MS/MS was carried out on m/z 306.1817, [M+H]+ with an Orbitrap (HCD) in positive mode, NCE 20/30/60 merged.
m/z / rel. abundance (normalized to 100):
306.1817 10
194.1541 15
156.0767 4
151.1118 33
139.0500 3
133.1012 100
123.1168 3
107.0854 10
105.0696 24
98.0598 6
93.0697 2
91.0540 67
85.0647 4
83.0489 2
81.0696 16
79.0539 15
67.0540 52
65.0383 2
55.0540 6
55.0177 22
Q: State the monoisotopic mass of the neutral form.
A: 305.1739
Q: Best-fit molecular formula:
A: C16H23N3O3
Q: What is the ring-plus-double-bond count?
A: 7
Q: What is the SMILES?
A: O=C(NCCn1ccc(=O)[nH]c1=O)C1CC1C1CCCCC1
